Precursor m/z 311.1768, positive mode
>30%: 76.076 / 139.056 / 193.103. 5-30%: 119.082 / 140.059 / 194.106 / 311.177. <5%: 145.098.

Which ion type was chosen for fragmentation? [M+H]+. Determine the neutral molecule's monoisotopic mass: 310.1693. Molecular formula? C16H23FN2O3. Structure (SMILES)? CC(CO)NC(=O)NC(C)c1ccc(OCC2CC2)c(F)c1. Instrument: Bruker timsTOF Pro 2. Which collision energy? 20 eV. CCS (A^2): 177.0.
